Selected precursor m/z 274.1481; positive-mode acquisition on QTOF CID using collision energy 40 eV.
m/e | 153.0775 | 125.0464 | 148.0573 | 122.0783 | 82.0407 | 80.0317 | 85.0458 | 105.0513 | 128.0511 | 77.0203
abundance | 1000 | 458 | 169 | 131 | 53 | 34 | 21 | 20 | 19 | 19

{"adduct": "[M+H]+", "precursor_ion": "C11H18F2N5O+", "formula": "C11H17F2N5O", "name": "(2S)-2-(difluoromethyl)-N-[(1-ethyl-1H-1,2,3-triazol-5-yl)methyl]pyrrolidine-1-carboxamide", "smiles": "CCn1nncc1CNC(=O)N1CCCC1C(F)F"}
